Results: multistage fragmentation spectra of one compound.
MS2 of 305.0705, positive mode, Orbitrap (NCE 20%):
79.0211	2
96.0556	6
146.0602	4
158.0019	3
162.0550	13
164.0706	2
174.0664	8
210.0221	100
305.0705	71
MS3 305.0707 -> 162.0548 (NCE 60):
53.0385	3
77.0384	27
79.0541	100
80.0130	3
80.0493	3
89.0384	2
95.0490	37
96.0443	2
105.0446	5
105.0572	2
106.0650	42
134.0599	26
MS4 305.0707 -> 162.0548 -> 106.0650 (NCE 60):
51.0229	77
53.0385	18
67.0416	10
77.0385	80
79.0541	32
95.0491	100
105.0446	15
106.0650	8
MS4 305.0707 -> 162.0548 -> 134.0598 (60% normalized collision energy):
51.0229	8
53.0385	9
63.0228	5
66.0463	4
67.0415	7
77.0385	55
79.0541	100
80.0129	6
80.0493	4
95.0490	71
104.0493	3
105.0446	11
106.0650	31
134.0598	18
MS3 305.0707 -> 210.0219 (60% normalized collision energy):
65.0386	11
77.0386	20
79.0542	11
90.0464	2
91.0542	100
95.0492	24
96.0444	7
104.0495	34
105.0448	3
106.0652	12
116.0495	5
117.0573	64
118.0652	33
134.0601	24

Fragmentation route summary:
C13H13N4O3S+ -(C4H5N3)-> C9H8NO3S+
1. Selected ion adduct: [M+H]+
2. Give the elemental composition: C13H12N4O3S
3. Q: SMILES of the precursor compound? O=C1CCc2cc(S(=O)(=O)Nc3cccnn3)ccc2N1
